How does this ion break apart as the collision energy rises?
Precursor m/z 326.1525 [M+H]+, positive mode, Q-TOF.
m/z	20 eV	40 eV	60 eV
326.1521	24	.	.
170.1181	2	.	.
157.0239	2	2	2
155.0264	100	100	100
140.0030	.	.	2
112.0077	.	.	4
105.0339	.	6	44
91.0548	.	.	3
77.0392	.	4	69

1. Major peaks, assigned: 155.0264 C8H8ClO+, 105.0339 C7H5O+, 77.0392 C6H5+
2. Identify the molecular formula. C17H24ClNO3
3. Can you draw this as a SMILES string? COc1ccc(CN2CCOCC2C2CCCC2O)cc1Cl
